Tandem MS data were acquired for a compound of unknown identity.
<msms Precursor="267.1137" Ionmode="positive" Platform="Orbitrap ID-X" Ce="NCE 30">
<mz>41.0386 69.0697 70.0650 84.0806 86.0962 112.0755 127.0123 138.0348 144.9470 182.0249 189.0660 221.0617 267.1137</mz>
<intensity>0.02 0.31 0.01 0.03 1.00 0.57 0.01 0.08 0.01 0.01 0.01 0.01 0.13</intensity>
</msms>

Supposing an [M+H]+ ion, M works out to 267.1137 - 1.0073 = 266.1064 Da.
Against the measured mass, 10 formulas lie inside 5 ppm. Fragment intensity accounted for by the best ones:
C13H15FN2O3 -0.9 ppm, 99%
C8H16ClFN6O +2.3 ppm, 95%
C7H16FN6O2P +2.9 ppm, 95%
C16H14N2O2 +3.4 ppm, 95%
With C13H15FN2O3, the peak at m/z 138.0348 becomes C7H5FNO+; with C16H14N2O2 it stays unassigned.
Assigned: C13H15FN2O3; ppm error -0.9; rings + double bonds 7.
With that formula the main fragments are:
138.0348 C7H5FNO+, loss of C6H11NO2
112.0755 C6H10NO+, loss of C7H6FNO2
86.0962 C5H12N+, loss of C8H4FNO3
69.0697 C5H9+, loss of C8H7FN2O3
For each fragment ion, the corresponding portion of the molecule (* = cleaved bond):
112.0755 *C(=O)N1CCCCC1
86.0962 *N1CCCCC1
69.0697 *CCCCC*
What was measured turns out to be O=C(O)c1ccc(NC(=O)N2CCCCC2)c(F)c1, i.e. C13H15FN2O3.
